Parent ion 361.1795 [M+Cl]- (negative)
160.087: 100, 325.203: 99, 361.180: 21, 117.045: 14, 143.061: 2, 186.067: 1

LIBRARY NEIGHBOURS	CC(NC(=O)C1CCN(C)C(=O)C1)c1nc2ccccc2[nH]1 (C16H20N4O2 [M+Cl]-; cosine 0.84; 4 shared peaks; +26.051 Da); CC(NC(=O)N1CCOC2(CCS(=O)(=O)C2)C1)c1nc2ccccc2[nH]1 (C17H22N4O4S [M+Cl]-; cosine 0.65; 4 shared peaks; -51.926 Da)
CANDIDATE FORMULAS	C11H30N6O3S (+0.3 ppm), C19H26N4O (-1.7 ppm), C11H28ClFN8 (-2.6 ppm), C12H23FN10 (+3.0 ppm), C13H31ClN4O3 (+5.0 ppm); 11 CHNOPSFCl formulas within 5 ppm
FORMULA	C19H26N4O
FRAGMENTS	325.203 C19H25N4O-, 160.087 C9H10N3-, 117.045 C7H5N2-
NEUTRAL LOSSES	ClH (hydrogen chloride) to 325.203
RDBE	9
SMILES	CC(NC(=O)NC1CCC2CCCC2C1)c1nc2ccccc2[nH]1
INSTRUMENT	Orbitrap ID-X
COLLISION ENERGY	merged NCE 15/20/60
